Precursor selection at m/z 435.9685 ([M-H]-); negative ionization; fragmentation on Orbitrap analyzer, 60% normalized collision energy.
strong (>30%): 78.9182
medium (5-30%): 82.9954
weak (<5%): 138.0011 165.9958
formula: C18H16BrNO3S2
groups: amide, alcohol, methoxy, benzene ring, thiophene, aryl bromide
smiles: COc1ccc(Br)c(C(=O)NCC(O)(c2ccsc2)c2cccs2)c1
